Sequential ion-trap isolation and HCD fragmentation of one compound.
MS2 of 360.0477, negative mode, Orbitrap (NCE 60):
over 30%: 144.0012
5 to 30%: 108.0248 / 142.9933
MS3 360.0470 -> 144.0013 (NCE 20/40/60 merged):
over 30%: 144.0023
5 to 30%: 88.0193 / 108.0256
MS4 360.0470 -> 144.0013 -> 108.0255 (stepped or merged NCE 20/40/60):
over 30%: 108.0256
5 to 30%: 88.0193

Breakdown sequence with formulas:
C15H16ClFNO4S- -(C9H12O4S)-> C6H4ClFN- -(ClH)-> C6H3FN-
Q: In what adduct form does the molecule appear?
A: [M-H]-
Q: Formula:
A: C15H17ClFNO4S
Q: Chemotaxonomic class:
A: Benzenoids > Benzene and substituted derivatives > Sulfanilides
Q: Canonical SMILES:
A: CCOC(=O)C1=CCCCC1S(=O)(=O)Nc1ccc(F)cc1Cl
